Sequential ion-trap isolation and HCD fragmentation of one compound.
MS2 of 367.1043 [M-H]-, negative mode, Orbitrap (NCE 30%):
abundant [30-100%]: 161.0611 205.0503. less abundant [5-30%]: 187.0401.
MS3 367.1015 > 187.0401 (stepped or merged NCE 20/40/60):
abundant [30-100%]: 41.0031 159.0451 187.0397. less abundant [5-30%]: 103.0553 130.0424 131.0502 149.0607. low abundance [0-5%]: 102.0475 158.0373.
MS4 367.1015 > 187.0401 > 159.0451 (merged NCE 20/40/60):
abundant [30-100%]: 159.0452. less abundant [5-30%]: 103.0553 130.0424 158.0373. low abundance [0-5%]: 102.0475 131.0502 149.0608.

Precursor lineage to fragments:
C17H19O9- -(C6H12O6)-> C11H7O3- -(CO)-> C10H7O2-
{"formula": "C17H20O9", "smiles": "O=C(O)CCc1cc2ccoc2cc1OC1OC(CO)C(O)C(O)C1O", "name": "Cnidioside A"}
